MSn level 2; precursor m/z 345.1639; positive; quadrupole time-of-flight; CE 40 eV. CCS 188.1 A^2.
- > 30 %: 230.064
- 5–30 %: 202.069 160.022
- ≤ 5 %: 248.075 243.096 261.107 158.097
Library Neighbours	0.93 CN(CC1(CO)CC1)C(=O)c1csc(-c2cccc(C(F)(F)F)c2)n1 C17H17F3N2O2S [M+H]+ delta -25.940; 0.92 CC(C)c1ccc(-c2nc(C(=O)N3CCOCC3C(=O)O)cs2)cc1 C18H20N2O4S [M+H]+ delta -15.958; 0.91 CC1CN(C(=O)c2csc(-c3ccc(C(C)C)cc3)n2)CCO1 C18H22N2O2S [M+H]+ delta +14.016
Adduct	[M+H]+
Formula	C19H24N2O2S
Fragments	243.096 C14H15N2S+, 230.064 C13H12NOS+, 202.069 C12H12NS+, 160.022 C9H6NS+
Smiles	CC(C)c1ccc(-c2nc(C(=O)N(C)CC3(CO)CC3)cs2)cc1
